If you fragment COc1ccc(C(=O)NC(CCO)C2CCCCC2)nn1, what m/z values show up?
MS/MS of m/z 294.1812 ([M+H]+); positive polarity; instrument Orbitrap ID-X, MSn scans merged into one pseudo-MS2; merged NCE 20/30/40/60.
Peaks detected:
High, 30-100%: 81.0697, 127.0502, 154.0611, 155.0451
Mid, 5-30%: 53.0022, 54.0339, 67.0541, 81.0447, 82.0287, 140.1435, 276.1711, 294.1815
